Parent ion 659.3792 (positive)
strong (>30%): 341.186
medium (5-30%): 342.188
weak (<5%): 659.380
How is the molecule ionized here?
[2M+Na]+
Exact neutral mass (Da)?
318.1943
From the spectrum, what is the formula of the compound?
C18H26N2O3
Instrument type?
Bruker timsTOF Pro 2
Collision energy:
stepped 20/40/60 eV
Collision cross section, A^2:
263.9
